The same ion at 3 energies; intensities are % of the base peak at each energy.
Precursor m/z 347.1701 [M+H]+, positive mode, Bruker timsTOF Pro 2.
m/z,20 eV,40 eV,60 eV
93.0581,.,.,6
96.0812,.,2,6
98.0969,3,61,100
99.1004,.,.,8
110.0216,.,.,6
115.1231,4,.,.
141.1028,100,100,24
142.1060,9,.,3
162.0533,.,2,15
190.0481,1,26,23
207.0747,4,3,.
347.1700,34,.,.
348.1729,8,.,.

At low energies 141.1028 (C7H13N2O+) dominates the spectrum; 98.0969 (C6H12N+) does so at high energies.
Which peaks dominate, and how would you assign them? 190.0481 C8H7F3NO+, 162.0533 C7H7F3N+, 141.1028 C7H13N2O+, 98.0969 C6H12N+
Q: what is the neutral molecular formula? C15H21F3N4O2
Annotated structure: O=C(NCc1ccc(OCC(F)(F)F)nc1)NCC1CCNCC1
